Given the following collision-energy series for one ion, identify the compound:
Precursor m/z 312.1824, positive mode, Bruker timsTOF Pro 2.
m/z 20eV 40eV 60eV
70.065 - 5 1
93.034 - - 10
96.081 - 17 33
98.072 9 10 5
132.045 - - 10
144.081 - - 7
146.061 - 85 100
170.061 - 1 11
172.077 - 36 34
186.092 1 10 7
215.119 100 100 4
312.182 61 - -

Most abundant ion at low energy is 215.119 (C13H15N2O+); at high energy it is 146.061 (C9H8NO+).
- Give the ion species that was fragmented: [M+H]+
- Which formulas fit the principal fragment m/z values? 215.119 C13H15N2O+, 186.092 C12H12NO+, 172.077 C11H10NO+, 170.061 C11H8NO+, 146.061 C9H8NO+, 98.072 C4H8N3+, 96.081 C6H10N+
- Best-fit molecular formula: C17H21N5O
- Any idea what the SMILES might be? Cc1nnc(CN2CCCC(c3nc4ccccc4o3)C2)n1C
